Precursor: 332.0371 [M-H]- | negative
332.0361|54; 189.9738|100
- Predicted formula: C13H16ClNO5S
- Assign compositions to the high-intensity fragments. 189.9738 C6H5ClNO2S-
- Inferred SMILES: O=C(O)C1(CNS(=O)(=O)c2cccc(Cl)c2)CCOCC1
- Name: 4-[(3-chlorobenzenesulfonamido)methyl]oxane-4-carboxylic acid
- Instrument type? Bruker timsTOF Pro 2
- CE: 20 eV
- CCS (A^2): 171.1
